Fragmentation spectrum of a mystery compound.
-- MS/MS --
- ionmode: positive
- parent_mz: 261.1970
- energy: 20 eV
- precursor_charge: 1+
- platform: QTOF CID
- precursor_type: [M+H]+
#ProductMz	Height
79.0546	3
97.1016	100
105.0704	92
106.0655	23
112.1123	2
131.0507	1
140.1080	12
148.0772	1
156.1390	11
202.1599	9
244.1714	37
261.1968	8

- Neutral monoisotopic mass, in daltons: 260.1889
- What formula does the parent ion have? C16H25N2O+
- Which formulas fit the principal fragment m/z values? 244.1714 C16H22NO+, 140.1080 C8H14NO+, 106.0655 C7H8N+, 105.0704 C8H9+, 97.1016 C7H13+
- The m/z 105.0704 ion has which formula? C8H9+
- Observed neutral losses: H3N (ammonia) to 244.1714
- Formula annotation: C16H24N2O
- RDBE: 6
- Which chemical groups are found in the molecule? amide; primary amine; benzene ring
- SMILES: NC(CC(=O)NCC1CCCCC1)c1ccccc1
